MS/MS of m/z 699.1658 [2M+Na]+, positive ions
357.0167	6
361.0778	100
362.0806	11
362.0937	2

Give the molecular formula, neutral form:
C16H13F3N2O3
Give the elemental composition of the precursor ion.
C32H26F6N4NaO6+
Sum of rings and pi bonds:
10
Which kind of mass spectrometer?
Bruker timsTOF Pro 2
CE:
20 eV
Collision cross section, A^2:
239.8
